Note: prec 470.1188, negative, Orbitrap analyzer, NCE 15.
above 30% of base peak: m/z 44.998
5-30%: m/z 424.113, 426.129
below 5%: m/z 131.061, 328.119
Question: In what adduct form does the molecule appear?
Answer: [M+HCOO]-
Question: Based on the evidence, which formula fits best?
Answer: C20H14F3N7O
Question: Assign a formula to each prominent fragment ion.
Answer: 426.129 C20H15F3N7O-, 424.113 C20H13F3N7O-
Question: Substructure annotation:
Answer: amide, benzene ring, pyrimidine, trifluoromethyl
Question: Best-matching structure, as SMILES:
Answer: Cc1ccc(-n2nnnc2-c2cnc(-c3ccc(C(N)=O)cc3)nc2C(F)(F)F)cc1
Question: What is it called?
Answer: 4-[5-[1-(4-methylphenyl)-1H-tetraazol-5-yl]-4-(trifluoromethyl)-2-pyrimidinyl]benzamide
